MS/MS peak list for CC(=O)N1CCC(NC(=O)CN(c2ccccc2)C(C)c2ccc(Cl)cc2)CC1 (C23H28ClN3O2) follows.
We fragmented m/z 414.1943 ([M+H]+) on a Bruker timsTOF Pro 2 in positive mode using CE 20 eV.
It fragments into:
faint (≤ 5 %) | 106.065 414.195
moderate (5–30 %) | 139.031 143.118
intense (> 30 %) | 276.171
